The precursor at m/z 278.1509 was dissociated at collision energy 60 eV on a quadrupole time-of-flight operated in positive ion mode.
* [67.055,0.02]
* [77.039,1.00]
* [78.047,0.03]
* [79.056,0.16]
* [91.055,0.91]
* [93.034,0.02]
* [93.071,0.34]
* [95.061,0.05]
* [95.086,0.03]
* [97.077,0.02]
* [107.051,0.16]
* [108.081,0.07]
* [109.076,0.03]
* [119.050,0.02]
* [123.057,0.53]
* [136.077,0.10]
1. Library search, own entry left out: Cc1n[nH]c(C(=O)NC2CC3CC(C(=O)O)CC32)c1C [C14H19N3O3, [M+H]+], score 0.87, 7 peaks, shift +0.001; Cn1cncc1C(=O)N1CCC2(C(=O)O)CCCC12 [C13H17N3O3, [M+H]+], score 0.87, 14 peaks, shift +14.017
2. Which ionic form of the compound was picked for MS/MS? [M+H]+
3. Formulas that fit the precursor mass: C14H19N3O3 (+3.5 ppm), C12H21F2N3S (+4.3 ppm), C11H23N3O3S (-8.6 ppm); 13 CHNOPSFCl formulas within 10 ppm
4. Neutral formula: C14H19N3O3
5. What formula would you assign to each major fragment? 136.077 C8H10NO+, 123.057 C6H7N2O+, 108.081 C7H10N+, 107.051 C7H7O+, 93.071 C7H9+, 91.055 C7H7+, 79.056 C6H7+, 77.039 C6H5+
6. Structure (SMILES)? Cc1cnn(C)c1C(=O)N1CCC2(C(=O)O)CCCC12
